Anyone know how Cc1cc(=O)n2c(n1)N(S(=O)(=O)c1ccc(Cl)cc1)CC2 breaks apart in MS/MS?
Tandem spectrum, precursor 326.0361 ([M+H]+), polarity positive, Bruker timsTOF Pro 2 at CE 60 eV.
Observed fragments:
m/z 74.016 (I 4)
m/z 75.023 (I 6)
m/z 81.046 (I 4)
m/z 84.057 (I 4)
m/z 108.056 (I 53)
m/z 109.040 (I 3)
m/z 110.035 (I 4)
m/z 111.001 (I 30)
m/z 122.071 (I 5)
m/z 124.063 (I 8)
m/z 139.007 (I 3)
m/z 150.067 (I 100)
